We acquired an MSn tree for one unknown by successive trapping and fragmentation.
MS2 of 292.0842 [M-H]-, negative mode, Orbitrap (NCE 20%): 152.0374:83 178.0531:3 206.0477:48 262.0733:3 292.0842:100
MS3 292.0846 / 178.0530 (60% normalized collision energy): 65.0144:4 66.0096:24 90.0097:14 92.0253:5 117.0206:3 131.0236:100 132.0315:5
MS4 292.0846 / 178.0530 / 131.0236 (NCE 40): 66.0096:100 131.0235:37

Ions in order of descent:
C12H11FN5O3-, minus C5H6O3 gives C7H5FN5-, minus C2H4F gives C5HN5-
formula: C12H12FN5O3
smiles: C#CC1(CO)OC(n2cnc3c(N)nc(F)nc32)CC1O
name: Islatravir
